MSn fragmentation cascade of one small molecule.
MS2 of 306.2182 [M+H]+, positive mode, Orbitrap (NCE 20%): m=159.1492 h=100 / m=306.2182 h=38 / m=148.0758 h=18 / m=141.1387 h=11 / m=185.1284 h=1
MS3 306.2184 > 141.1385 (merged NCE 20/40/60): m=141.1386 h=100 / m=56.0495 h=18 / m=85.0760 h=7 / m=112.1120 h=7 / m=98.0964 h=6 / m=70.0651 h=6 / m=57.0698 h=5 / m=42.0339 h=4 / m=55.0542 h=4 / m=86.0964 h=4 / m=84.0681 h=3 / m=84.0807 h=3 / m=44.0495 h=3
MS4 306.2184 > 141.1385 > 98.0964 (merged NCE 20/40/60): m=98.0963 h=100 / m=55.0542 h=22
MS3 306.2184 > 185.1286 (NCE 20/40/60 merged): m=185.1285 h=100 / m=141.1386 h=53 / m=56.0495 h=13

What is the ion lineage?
C17H28N3O2+ -(C9H11NO2)-> C8H17N2+ -(C2H5N)-> C6H12N+
C17H28N3O2+ -(C8H11N)-> C9H17N2O2+
{"formula": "C17H27N3O2", "smiles": "[nH]1c(C(=O)N2CCN(CC(C)(C)O)CC2)cc2c1CCCC2"}
